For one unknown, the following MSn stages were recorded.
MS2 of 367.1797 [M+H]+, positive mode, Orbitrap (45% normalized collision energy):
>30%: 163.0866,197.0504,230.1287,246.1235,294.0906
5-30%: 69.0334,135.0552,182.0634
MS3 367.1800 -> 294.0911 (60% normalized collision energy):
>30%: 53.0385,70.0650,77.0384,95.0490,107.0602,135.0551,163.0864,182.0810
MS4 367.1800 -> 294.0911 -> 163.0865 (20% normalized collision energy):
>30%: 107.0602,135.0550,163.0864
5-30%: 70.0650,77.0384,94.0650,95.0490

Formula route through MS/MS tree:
C17H27N4O3S+ -(C4H11N)-> C13H16N3O3S+
formula	C17H26N4O3S
smiles	CCn1c(C)c(-c2nc(C3CC3)no2)c(S(=O)(=O)NCC(C)C)c1C
name	4-(3-CYCLOPROPYL-1,2,4-OXADIAZOL-5-YL)-1-ETHYL-2,5-DIMETHYL-N-(2-METHYLPROPYL)-1H-PYRROLE-3-SULFONAMIDE
